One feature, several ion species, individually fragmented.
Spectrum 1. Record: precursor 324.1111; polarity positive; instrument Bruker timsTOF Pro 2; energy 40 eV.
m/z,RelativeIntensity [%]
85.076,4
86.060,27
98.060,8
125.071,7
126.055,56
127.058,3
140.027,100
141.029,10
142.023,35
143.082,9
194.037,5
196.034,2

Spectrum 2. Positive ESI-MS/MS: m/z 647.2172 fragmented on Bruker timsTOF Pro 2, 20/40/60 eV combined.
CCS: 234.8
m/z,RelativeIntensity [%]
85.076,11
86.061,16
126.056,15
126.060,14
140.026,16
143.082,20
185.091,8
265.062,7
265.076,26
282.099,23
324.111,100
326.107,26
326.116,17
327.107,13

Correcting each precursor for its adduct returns 323.1038 from 324.1111 as [M+H]+, 323.1050 from 647.2172 as [2M+H]+.
1. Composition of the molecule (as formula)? C15H18ClN3O3
2. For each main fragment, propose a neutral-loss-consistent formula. from the [2M+H]+ precursor, 324.111 C15H19ClN3O3+; 143.082 C6H11N2O2+; 140.026 C7H7ClN+; 126.056 C6H8NO2+; 86.061 C4H8NO+
3. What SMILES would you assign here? O=C(NCCNC(C)=O)C1CC(=O)N(c2cccc(Cl)c2)C1
